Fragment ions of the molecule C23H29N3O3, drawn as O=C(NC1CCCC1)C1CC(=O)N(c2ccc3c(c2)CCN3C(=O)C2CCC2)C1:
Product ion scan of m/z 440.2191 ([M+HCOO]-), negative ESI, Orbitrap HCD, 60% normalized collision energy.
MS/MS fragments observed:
> 30 %: 44.998
5–30 %: 138.092, 149.096, 166.086
≤ 5 %: 41.998
